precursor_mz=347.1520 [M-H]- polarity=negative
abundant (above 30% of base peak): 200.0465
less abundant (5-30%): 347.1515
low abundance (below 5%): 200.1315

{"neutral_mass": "348.1586", "formula": "C20H20N4O2", "precursor_ion": "C20H19N4O2-", "fragments": "200.0465 C10H6N3O2-", "groups": "urea; benzene ring; pyrrolidine; pyrimidine", "smiles": "O=C(NCc1nc2ccccc2c(=O)[nH]1)N1CCC(c2ccccc2)C1", "instrument": "Bruker timsTOF Pro 2", "collision_energy": "20 eV", "ccs": "191.0"}
